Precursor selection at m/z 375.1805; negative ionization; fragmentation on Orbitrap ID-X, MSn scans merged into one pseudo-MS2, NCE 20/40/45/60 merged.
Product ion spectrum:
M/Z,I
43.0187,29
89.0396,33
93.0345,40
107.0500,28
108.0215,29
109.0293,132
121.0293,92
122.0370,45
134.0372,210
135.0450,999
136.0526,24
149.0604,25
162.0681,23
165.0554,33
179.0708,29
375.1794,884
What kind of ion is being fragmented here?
[M-H]-
Uncharged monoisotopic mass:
376.1886
Precursor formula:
C21H27O6-
Annotated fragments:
135.0450 C8H7O2-, 134.0372 C8H6O2-, 109.0293 C6H5O2-
Give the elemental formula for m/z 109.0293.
C6H5O2-
Seeing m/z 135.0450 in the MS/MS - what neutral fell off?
C13H20O4
Deduce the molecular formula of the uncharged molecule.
C21H28O6
Rings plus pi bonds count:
8
Which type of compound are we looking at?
Diarylheptanoids / Linear diarylheptanoids
Biosynthetic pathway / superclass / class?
Shikimates and Phenylpropanoids / Diarylheptanoids / Linear diarylheptanoids
Which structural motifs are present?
phenol; alcohol; methoxy; benzene ring
Proposed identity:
1,7-bis(4-hydroxy-3-methoxyphenyl)heptane-3,5-diol
Q: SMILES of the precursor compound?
COc1cc(CCC(O)CC(O)CCc2ccc(O)c(OC)c2)ccc1O
Commonly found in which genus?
Zingiber
